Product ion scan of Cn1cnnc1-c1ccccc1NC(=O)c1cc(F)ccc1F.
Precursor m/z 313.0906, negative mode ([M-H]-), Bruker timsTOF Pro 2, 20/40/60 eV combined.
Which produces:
pic 73.008 / 9
pic 73.010 / 6
pic 93.015 / 100
pic 113.021 / 92
pic 199.062 / 9
pic 313.091 / 74
CCS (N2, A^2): 168.7
